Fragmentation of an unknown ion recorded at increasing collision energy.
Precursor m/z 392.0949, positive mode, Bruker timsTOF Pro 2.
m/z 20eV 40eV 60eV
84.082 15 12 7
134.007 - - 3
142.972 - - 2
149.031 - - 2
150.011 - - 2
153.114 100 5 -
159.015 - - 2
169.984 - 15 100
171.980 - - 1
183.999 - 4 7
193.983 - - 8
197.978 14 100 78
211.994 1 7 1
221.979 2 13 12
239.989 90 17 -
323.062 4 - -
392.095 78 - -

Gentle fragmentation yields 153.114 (C7H13N4+) as the main ion, while stronger fragmentation makes 169.984 (C7H5ClNS+) the main ion.
What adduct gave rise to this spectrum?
[M+H]+
Identify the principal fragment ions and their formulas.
239.989 C10H7ClNO2S+, 221.979 C10H5ClNOS+, 197.978 C8H5ClNOS+, 169.984 C7H5ClNS+, 153.114 C7H13N4+, 84.082 C5H10N+
What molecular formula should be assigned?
C17H18ClN5O2S
Molecular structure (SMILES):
O=C1Nc2cc(Cl)ccc2SC1CC(=O)N1CCC(n2cncn2)CC1
